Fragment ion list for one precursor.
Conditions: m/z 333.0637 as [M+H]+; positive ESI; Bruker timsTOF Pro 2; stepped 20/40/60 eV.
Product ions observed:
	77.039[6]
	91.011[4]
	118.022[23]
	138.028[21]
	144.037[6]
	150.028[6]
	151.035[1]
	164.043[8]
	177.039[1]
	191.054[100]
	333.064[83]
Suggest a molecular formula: C12H11F3N4O2S
Inferred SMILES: O=S(=O)(c1ccccc1)N1CCn2c(nnc2C(F)(F)F)C1
What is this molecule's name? 7-(benzenesulfonyl)-3-(trifluoromethyl)-5H,6H,7H,8H-[1,2,4]triazolo[4,3-a]pyrazine
